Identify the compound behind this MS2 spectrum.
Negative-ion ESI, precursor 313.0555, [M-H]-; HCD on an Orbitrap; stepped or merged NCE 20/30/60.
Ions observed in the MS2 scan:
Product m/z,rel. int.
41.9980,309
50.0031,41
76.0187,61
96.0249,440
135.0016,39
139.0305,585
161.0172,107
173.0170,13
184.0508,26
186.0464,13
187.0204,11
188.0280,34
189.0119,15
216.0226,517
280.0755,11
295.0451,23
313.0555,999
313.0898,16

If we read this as [M-H]-, the neutral should be 313.0555 + 1.0073 = 314.0628 Da.
Accurate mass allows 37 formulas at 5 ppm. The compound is C15H11FN4OS (-3.1 ppm, 12 rings plus double bonds).
Going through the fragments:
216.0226 C10H6N3OS-, loss of C5H4FN
161.0172 C8H5N2S-, loss of C7H5FN2O
96.0249 C5H3FN-, loss of C10H7N3OS
76.0187 C5H2N-, loss of C10H8FN3OS
41.9980 CNO-, loss of C14H10FN3S; cyanate
Substructures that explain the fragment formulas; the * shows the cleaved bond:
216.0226 *C(=O)NCc1nccnc1-c1ccsc1
161.0172 *c1nccnc1-c1ccsc1
96.0249 *c1cncc(F)c1
76.0187 *c1cncc(*)c1
Record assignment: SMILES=Fc1cncc(C(=O)NCc2nccnc2-c2ccsc2)c1; formula=C15H11FN4OS
